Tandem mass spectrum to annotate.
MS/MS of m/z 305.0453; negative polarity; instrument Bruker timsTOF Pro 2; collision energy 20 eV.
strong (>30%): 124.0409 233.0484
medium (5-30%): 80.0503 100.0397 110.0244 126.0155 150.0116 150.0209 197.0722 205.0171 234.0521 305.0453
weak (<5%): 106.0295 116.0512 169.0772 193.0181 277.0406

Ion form [M-H]-; neutral M computed as 305.0453 + 1.0073 = 306.0526.
81 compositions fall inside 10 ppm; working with C13H11ClN4O3 (+2.0 ppm; RDBE 10).
Assign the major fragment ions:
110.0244 C5H4NO2-, loss of C8H6ClN3O
100.0397 C4H6NO2-, loss of C9H4ClN3O
Compound: O=C(NC1(C(=O)O)CC1)c1cn(-c2ccccc2Cl)nn1; Formula: C13H11ClN4O3
